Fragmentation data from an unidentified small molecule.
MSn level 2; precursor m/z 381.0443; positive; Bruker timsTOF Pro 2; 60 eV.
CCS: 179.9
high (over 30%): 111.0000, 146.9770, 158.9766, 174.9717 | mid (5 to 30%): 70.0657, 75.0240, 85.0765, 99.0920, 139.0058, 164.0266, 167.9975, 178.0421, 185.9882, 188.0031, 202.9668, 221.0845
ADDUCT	[M+H]+
NEUTRAL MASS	380.0364
FORMULA	C14H18Cl2N2O4S
GROUPS	carboxylic acid, tertiary amine, sulfonamide, benzene ring, piperazine, aryl chloride
SMILES	CC1CN(C(C(=O)O)c2cccc(Cl)c2Cl)CCN1S(C)(=O)=O
